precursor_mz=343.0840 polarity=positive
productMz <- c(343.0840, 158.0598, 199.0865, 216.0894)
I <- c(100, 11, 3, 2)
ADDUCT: [M+H]+
FORMULA: C18H15ClN2O3
PRECURSOR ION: C18H16ClN2O3+
SMILES: O=C(COc1ccc(Cl)cc1)NCc1cccnc1-c1ccco1
INSTRUMENT: Orbitrap ID-X
COLLISION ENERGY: NCE 20
